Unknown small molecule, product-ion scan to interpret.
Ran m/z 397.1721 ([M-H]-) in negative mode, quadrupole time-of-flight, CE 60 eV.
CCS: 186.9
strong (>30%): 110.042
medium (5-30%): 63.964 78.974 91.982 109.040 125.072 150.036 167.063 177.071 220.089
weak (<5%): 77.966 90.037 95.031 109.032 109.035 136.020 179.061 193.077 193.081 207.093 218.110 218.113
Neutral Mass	398.1788
Precursor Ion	C18H26FN4O3S-
Fragments	220.089 C11H11FN3O-, 110.042 C6H5FN-, 78.974 HNO2S-
Formula	C18H27FN4O3S
Rdbe	7
Groups	amide; tertiary amine; sulfonamide; benzene ring; piperazine; aryl fluoride
Smiles	O=C(CN1CCN(S(=O)(=O)N2CCCCCC2)CC1)Nc1cccc(F)c1
